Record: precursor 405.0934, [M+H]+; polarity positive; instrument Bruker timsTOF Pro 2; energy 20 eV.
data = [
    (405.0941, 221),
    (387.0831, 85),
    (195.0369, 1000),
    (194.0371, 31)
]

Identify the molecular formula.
C19H15ClF2N4O2
Propose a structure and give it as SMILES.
O=C1C(NC(=O)c2ccc3[nH]c(C(F)F)nc3c2)CCN1c1cccc(Cl)c1
